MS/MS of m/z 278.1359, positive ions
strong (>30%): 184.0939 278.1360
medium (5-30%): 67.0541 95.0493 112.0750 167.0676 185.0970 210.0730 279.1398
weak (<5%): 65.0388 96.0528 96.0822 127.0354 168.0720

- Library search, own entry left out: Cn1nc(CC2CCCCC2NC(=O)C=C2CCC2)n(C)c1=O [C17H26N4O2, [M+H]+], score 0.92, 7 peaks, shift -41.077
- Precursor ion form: [M+H-H2O]+
- Elemental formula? C16H19F2NO2
- Tentative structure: C1CC1(CNC(=O)C1(O)CCCC1)c1ccc(F)cc1F
- What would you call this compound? N-{[1-(2,4-difluorophenyl)cyclopropyl]methyl}-1-hydroxycyclopentane-1-carboxamide
- Instrument: Bruker timsTOF Pro 2
- CE: 20 eV
- CCS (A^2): 161.3
